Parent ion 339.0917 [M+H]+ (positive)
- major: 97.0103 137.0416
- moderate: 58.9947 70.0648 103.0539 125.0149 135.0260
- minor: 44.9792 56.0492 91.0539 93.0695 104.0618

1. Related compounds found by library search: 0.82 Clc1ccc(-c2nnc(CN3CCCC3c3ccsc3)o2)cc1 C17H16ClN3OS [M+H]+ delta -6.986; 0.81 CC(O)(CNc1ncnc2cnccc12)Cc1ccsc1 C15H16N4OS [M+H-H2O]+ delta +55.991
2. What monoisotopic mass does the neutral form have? 338.0856
3. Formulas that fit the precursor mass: C10H19F4N2O2PS (+1.0 ppm), C13H23Cl2F3S (-1.6 ppm), C16H19ClN2O2S (-3.4 ppm), C13H20Cl2F4O (+5.0 ppm); 49 CHNOPSFCl formulas within 5 ppm
4. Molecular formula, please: C16H19ClN2O2S
5. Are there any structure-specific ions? 125.0149 = chlorobenzyl, 91.0539 = benzyl/tropylium
6. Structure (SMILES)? CC(O)(CNC(=O)NCc1ccc(Cl)cc1)Cc1ccsc1
7. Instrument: Orbitrap ID-X
8. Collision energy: NCE 60%
